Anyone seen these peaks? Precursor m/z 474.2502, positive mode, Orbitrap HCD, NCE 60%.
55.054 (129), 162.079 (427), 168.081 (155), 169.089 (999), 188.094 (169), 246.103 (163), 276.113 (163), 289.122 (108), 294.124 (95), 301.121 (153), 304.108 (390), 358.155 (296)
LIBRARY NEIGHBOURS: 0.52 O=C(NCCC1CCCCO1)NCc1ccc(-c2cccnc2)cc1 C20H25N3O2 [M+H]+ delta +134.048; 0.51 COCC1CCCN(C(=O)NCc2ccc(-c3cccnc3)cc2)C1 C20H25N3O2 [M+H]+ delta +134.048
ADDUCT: [M+H]+
FORMULA: C27H31N5O3
SMILES: COc1cc(C(=O)N2CCC(O)C(N)C2)cc2nc(-c3cc4ccccc4n3CC3CC3)n(C)c12
